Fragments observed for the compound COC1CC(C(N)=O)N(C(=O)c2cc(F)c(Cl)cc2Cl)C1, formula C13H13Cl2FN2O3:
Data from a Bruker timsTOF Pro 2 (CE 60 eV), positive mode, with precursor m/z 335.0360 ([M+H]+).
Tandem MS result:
mz: [162.9520,190.9468,190.9587,142.9454,127.9830,107.9758]
relInt: [100,96,21,9,8,2]
ann: ["C6H2Cl2F+","C7H2Cl2FO+",null,"C6HCl2+","C6H2ClF+","C6HCl+"]
